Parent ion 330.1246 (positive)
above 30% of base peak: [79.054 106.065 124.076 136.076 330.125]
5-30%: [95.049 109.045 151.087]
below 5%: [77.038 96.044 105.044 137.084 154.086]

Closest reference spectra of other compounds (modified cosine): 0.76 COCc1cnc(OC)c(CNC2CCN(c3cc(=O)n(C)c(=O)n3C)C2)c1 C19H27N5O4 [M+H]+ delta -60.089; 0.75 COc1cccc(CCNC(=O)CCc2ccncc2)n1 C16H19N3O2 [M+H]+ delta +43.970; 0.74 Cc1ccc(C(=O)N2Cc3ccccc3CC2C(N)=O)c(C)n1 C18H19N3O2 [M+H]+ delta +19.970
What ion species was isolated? [M+H]+
Which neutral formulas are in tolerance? C9H17F6N3O3 (-0.3 ppm), C17H16FN3O3 (-0.7 ppm), C19H20ClNO2 (-2.8 ppm), C12H20ClN7S (-4.9 ppm); 30 CHNOPSFCl formulas within 5 ppm
What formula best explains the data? C17H16FN3O3
Which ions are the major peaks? 136.076 C8H10NO+, 124.076 C7H10NO+, 109.045 C7H6F+, 106.065 C7H8N+, 79.054 C6H7+
Resolved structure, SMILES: COc1ccc(C)nc1Cn1c(Cc2ccc(F)cc2)noc1=O
Instrument: Orbitrap ID-X
Energy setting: merged NCE 20/30/60
